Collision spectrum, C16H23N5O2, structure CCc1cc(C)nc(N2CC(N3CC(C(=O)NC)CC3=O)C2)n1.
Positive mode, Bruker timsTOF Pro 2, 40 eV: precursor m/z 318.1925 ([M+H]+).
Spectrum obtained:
intense (> 30 %): 150.1029 [C8H12N3+] 176.1187 [C10H14N3+]
moderate (5–30 %): 94.0655 [C6H8N+] 121.0763 [C7H9N2+] 126.0554 [C6H8NO2+] 161.0955 188.1195 [C11H14N3+] 241.1455 [C14H17N4+] 300.1831 [C16H22N5O+]
faint (≤ 5 %): 122.0630 257.1410 [C14H17N4O+] 318.1932 [C16H24N5O2+]
